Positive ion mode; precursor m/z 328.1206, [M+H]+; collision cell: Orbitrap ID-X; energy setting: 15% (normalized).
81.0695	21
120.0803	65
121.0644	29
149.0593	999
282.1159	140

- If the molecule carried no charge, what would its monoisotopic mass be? 327.1140
- Formulas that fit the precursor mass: C9H22N5O4PS (+1.0 ppm), C15H21NO5S (-2.2 ppm), C13H15F2N5O3 (-3.0 ppm), C19H13N5O (+4.0 ppm); 21 CHNOPSFCl formulas within 5 ppm
- Write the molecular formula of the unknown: C15H21NO5S
- Elemental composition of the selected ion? C15H22NO5S+
- Best-matching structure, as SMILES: Cc1cccc(C(NS(=O)(=O)CC2CCCCO2)C(=O)O)c1
- What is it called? 2-(3-methylphenyl)-2-[(oxan-2-yl)methanesulfonamido]acetic acid
